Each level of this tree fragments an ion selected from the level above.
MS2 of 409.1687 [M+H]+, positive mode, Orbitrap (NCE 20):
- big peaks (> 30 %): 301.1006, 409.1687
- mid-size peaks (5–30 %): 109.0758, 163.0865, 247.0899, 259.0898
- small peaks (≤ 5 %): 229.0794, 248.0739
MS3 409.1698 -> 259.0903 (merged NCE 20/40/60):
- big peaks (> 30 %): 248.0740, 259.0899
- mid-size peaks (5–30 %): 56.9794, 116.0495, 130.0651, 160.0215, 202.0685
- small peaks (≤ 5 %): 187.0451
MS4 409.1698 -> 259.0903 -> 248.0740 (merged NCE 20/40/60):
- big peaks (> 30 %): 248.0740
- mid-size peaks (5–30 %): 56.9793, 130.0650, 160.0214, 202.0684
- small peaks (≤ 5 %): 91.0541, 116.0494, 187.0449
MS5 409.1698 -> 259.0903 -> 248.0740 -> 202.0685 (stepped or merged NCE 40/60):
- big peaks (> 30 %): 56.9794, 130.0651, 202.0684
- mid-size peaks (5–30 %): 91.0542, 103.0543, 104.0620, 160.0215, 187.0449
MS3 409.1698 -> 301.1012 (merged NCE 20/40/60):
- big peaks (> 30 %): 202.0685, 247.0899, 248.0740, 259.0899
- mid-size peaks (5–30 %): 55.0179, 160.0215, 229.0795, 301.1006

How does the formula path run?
C22H25N4O2S+ -(C8H10N2O)-> C14H15N2OS+
C22H25N4O2S+ -(C6H8N2)-> C16H17N2O2S+
FORMULA: C22H24N4O2S
SMILES: CC(C)c1ccc(-c2nc(C(=O)NCCC(=O)NCc3cccnc3)cs2)cc1
